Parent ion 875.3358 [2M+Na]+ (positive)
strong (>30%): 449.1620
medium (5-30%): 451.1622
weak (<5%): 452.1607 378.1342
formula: C22H26N4O3S
fragments: 449.1620 C22H26N4NaO3S+
instrument: Bruker timsTOF Pro 2
collision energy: 60 eV
ccs: 284.0
